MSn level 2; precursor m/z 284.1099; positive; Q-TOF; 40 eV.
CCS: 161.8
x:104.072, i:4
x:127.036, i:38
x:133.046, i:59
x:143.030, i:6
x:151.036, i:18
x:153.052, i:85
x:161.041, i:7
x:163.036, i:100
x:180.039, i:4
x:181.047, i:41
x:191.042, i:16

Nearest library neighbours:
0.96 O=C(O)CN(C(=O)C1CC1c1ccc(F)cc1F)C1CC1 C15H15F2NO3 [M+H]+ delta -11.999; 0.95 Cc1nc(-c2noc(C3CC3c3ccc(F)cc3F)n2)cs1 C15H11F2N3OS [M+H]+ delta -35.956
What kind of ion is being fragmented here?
[M+H]+
Which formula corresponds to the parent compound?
C14H15F2NO3
Write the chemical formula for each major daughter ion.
181.047 C10H7F2O+; 163.036 C10H5F2+; 153.052 C9H7F2+; 151.036 C9H5F2+; 127.036 C7H5F2+
Functional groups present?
carboxylic acid, amide, benzene ring, aryl fluoride
Propose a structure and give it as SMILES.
CC(C(=O)O)N(C)C(=O)C1CC1c1ccc(F)cc1F
